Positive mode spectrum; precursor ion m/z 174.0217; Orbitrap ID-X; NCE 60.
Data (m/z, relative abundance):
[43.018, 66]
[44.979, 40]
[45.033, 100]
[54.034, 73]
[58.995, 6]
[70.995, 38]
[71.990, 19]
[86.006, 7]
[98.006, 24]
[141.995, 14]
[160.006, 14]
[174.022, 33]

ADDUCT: [M+H]+
FORMULA: C6H7NO3S
SMILES: C(OC)c1nc(C(=O)O)cs1
